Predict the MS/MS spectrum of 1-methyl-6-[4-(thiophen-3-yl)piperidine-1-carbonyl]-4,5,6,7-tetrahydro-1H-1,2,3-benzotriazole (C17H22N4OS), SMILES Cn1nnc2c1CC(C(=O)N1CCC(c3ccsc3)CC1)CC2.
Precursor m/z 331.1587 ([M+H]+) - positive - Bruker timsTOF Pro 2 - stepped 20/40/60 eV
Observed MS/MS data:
93.0582: 191 | 97.0116: 39 | 106.0660: 46 | 108.0817: 432 |
136.0876: 172 | 168.0848: 45 | 262.1170: 23 | 331.1603: 999
Ion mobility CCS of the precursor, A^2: 185.2
